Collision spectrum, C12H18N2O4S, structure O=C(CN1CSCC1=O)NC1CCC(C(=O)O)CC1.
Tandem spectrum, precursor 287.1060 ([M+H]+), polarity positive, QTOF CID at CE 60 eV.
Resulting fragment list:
88.023 Th / 100 C3H6NS+; 81.071 Th / 31 C6H9+; 126.092 Th / 16 C7H12NO+; 166.087 Th / 12 C9H12NO2+; 79.055 Th / 11 C6H7+; 116.017 Th / 11 C4H6NOS+; 112.040 Th / 8 C5H6NO2+; 138.092 Th / 4 C8H12NO+
CCS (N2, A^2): 165.5
